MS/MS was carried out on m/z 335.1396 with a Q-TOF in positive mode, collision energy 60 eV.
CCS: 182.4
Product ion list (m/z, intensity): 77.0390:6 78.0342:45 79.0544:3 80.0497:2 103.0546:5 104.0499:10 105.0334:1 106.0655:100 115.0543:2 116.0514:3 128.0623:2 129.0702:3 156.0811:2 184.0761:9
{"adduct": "[M+H]+", "formula": "C20H18N2O3", "smiles": "CC(OC(=O)c1nc(-c2ccccc2)oc1C1CC1)c1ccccn1"}
